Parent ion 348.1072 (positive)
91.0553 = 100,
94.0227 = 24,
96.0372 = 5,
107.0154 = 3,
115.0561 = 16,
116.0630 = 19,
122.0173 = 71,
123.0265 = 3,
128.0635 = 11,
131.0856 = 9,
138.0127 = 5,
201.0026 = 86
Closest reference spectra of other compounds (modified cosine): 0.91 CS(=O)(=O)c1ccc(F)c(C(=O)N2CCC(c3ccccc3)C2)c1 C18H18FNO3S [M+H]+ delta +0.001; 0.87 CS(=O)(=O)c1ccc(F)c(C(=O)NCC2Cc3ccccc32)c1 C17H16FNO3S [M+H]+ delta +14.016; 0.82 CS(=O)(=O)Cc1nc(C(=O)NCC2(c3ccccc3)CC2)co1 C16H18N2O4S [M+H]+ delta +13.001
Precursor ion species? [M+H]+
Which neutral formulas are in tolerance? C18H18FNO3S (+2.2 ppm), C16H15F2N5S (-4.9 ppm), C15H16F3NO5 (+5.4 ppm); 83 CHNOPSFCl formulas within 10 ppm
What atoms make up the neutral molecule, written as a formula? C18H18FNO3S
Output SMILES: CS(=O)(=O)c1ccc(F)c(C(=O)N2CCCC2c2ccccc2)c1
Which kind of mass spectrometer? Bruker timsTOF Pro 2
Which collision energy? 60 eV
Collision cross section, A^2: 181.3
